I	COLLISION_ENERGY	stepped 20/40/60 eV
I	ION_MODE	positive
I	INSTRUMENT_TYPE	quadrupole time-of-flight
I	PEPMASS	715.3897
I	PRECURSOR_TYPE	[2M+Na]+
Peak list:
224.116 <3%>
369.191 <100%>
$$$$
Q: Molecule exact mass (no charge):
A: 346.2005
Q: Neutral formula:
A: C18H26N4O3
Q: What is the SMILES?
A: COCCC(CO)NC(=O)Nc1cc(-c2ccccc2)nn1C(C)C
